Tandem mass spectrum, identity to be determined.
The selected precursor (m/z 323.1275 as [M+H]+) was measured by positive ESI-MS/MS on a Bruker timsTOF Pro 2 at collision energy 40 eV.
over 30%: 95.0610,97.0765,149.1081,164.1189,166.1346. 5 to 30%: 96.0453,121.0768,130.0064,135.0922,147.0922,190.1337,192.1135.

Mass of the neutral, [M+H]+ basis: 323.1275 - 1.0073 = 322.1202 Da
57 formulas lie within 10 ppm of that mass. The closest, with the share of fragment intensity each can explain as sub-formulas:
C10H16F2N6O4 +0.4 ppm, 100%
C15H19ClN4O2 +1.8 ppm, 100%
C14H19N4O3P +2.3 ppm, 100%
Tie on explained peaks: C15H19ClN4O2 vs C10H16F2N6O4. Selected C15H19ClN4O2 at +1.8 ppm, RDBE 8.
Given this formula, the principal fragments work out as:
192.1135 C10H14N3O+, loss of C5H6ClNO
166.1346 C9H16N3+, loss of C6H4ClNO2
164.1189 C9H14N3+, loss of C6H6ClNO2
149.1081 C9H13N2+, loss of C6H7ClN2O2
130.0064 C5H5ClNO+, loss of C10H15N3O
97.0765 C5H9N2+, loss of C10H11ClN2O2
95.0610 C5H7N2+, loss of C10H13ClN2O2
Assign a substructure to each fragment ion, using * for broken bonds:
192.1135 *C(=O)N1CCCC(c2ccn(C)n2)C1
166.1346 *N1CCCC(c2ccn(C)n2)C1
164.1189 *N1CCCC(c2ccn(C)n2)C1
149.1081 *CCCC(C*)c1ccn(C)n1
Pretty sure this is 2-(5-chloro-3-methyl-1,2-oxazol-4-yl)-1-[3-(1-methyl-1H-pyrazol-3-yl)piperidin-1-yl]ethan-1-one, C15H19ClN4O2, SMILES Cc1noc(Cl)c1CC(=O)N1CCCC(c2ccn(C)n2)C1.
The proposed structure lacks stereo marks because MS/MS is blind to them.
